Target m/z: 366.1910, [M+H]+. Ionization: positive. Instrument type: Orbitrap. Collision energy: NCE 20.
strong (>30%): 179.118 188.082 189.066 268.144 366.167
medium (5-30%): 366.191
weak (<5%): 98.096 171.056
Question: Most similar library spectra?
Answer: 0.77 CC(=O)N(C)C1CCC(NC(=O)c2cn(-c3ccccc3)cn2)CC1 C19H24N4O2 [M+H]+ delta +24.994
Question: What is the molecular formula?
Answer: C20H23N5O2
Question: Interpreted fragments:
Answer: 268.144 C16H18N3O+, 188.082 C10H10N3O+, 179.118 C10H15N2O+
Question: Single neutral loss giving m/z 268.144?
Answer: C4H6N2O
Question: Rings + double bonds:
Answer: 12
Question: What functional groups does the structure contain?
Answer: amide, benzene ring, pyrazole
Question: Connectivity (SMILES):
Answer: n1c(CC)noc1C1(NC(=O)c2cc(-c3ccccc3)n[nH]2)CCCCC1
Question: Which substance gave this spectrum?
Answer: N-[1-(3-ETHYL-1,2,4-OXADIAZOL-5-YL)CYCLOHEXYL]-3-PHENYL-1H-PYRAZOLE-5-CARBOXAMIDE
